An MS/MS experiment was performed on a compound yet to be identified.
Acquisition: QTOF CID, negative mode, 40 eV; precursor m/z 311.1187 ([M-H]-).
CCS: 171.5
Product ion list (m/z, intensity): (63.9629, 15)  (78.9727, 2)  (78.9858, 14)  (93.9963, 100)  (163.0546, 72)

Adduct [M-H]- -> M = 311.1187 + 1.0073 = 312.1260 Da
Exam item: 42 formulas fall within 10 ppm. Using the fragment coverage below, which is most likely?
C13H20N4O3S +1.2 ppm, 100%
C10H21FN4O4S -2.5 ppm, 100%
C12H25ClN2O3S -4.7 ppm, 100%
C10H24N4O3S2 -9.6 ppm, 100%
Same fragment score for C13H20N4O3S and C10H24N4O3S2; reported formula C13H20N4O3S (error +1.2 ppm, RDBE 6).
Subformula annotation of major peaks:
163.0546 C5H11N2O2S-, loss of C8H8N2O
93.9963 CH4NO2S-, loss of C12H15N3O
78.9858 CH3O2S-, loss of C12H16N4O
63.9629 O2S-, loss of C13H19N4O
Fragmentation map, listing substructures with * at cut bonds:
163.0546 *N1CCN(S(C)(=O)=O)CC1
93.9963 *N(*)S(C)(=O)=O
78.9858 *S(C)(=O)=O
Hit: 4-methanesulfonyl-N-[1-(pyridin-3-yl)ethyl]piperazine-1-carboxamide, C13H20N4O3S, CC(NC(=O)N1CCN(S(C)(=O)=O)CC1)c1cccnc1
